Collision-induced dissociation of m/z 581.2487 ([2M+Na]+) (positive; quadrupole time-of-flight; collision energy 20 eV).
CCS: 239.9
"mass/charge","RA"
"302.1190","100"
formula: C15H21NO2S
fragments: 302.1190 C15H21NNaO2S+
